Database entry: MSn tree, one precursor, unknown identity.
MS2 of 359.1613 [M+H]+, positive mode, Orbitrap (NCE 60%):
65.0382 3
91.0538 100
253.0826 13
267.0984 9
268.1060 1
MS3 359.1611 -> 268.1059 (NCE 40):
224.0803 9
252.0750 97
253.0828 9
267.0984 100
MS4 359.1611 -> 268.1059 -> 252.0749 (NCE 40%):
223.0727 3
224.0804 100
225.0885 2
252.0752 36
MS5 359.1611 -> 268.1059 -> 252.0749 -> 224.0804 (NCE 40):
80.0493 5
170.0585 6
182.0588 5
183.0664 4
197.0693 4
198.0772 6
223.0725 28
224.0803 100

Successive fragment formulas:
C20H19N6O+ -(C7H7)-> C13H12N6O+ -(CH4)-> C12H8N6O+ -(CO)-> C11H8N6+
- Candidate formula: C20H18N6O
- What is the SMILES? COc1ccc(Nc2nc(NCc3ccccc3)c3nccnc3n2)cc1
